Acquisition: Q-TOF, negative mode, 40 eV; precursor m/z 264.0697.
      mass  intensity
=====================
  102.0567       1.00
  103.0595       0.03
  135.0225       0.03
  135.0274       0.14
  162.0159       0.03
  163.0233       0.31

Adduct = [M-H]-
Formula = C13H15NO3S
Smiles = CCN(CC(=O)O)C(=O)C1CSc2ccccc21
